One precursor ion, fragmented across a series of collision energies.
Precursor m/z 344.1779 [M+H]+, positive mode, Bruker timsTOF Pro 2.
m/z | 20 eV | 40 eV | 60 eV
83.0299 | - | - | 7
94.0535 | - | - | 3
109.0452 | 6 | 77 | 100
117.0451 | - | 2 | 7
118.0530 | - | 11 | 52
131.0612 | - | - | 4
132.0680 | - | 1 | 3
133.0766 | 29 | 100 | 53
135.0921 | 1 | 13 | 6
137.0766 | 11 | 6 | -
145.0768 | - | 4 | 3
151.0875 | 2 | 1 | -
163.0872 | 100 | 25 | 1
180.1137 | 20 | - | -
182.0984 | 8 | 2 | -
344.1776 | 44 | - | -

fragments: 180.1137 C9H14N3O+; 137.0766 C9H10F+; 135.0921 C8H11N2+; 133.0766 C8H9N2+; 118.0530 C7H6N2+; 109.0452 C7H6F+
formula: C19H22FN3O2
smiles: CC(Cc1ccccc1F)C(=O)NC1(c2ncccn2)CCOCC1
